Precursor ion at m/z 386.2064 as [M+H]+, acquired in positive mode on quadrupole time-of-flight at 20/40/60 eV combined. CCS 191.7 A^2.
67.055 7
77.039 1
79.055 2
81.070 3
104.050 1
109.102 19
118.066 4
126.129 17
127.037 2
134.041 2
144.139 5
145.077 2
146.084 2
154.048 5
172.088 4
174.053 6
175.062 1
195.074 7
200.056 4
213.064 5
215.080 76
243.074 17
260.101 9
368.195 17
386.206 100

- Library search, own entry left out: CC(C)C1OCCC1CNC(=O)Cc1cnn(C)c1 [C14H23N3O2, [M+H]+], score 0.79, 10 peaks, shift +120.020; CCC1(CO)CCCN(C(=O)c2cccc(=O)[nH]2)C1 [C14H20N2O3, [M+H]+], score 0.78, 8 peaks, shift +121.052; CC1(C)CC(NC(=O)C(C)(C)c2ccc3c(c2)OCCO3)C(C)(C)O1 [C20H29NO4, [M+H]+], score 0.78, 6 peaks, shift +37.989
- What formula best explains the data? C19H26F3N3O2
- Characteristic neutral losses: H2O (water) to 368.195
- Give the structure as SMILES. Cc1nc2c(c(C(F)(F)F)n1)CC(C(=O)NCC1(CO)CCCCC1)CC2
